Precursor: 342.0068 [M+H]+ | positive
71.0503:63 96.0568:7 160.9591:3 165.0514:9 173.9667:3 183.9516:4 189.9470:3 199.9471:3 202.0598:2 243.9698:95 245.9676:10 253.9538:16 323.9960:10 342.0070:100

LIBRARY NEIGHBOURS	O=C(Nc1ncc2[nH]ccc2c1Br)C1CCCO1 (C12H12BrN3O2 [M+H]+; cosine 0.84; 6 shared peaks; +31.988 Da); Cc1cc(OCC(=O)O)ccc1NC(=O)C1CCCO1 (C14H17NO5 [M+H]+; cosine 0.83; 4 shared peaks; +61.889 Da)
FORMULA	C10H11BrF3N3O2
NEUTRAL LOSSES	H2O (water) to 323.9960
SMILES	O=C(Nc1nn(CC(F)(F)F)cc1Br)C1CCCO1
NAME	(2R)-N-[4-bromo-1-(2,2,2-trifluoroethyl)-1H-pyrazol-3-yl]oxolane-2-carboxamide
INSTRUMENT	Bruker timsTOF Pro 2
COLLISION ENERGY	20/40/60 eV combined
CCS	159.9
